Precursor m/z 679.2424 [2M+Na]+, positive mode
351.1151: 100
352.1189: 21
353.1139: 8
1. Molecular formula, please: C15H21FN2O3S
2. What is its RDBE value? 6
3. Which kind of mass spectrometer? Bruker timsTOF Pro 2
4. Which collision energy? 40 eV
5. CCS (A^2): 255.6
